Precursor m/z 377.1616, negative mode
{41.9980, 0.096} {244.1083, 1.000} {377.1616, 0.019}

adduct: [M-H]-
formula: C21H22N4O3
fragments: 244.1083 C13H14N3O2-; 41.9980 CNO-
smiles: CCOc1ncc(C)c2c1C(c1ccc(C#N)cc1OC)C(C(N)=O)=C(C)N2
name: Finerenone
instrument: Orbitrap ID-X
collision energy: NCE 15%
